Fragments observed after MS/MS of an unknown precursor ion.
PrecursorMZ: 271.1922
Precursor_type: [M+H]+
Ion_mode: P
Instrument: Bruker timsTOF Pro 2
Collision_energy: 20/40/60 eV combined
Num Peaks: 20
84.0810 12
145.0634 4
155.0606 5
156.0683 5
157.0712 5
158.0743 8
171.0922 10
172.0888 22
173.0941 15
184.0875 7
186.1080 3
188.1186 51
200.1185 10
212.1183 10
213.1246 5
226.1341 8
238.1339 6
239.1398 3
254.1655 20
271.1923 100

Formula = C16H22N4
Smiles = CC(C)c1ccc2ncnc(N3CCCC(N)C3)c2c1
